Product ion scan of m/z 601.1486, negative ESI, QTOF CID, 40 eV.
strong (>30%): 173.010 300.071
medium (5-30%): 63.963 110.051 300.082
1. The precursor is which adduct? [2M-H]-
2. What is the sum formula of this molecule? C13H16FNO4S
3. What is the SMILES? Cc1ccc(F)cc1S(=O)(=O)N(CC(=O)O)CC1CC1
